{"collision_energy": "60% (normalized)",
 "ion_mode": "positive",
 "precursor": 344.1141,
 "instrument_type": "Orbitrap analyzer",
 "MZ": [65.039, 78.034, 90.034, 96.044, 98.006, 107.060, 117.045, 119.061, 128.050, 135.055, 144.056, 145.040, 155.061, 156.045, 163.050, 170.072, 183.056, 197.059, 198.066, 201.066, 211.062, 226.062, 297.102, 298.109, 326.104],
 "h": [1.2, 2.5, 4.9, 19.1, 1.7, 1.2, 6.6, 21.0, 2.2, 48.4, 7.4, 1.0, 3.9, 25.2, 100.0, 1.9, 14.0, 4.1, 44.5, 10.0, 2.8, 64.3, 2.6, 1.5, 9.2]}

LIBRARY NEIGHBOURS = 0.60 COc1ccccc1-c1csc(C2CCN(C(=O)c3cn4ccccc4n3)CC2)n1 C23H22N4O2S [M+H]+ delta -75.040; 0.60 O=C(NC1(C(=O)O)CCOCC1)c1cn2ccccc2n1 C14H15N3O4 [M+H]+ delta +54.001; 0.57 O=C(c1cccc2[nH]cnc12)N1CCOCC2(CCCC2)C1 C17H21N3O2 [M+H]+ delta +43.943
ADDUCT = [M+H]+
FORMULA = C19H13N5O2
FRAGMENTS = 226.062 C12H8N3O2+, 198.066 C11H8N3O+, 119.061 C7H7N2+
SMILES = O=C(Nc1ccc2nc(-c3ccco3)[nH]c2c1)c1cccn2ccnc12
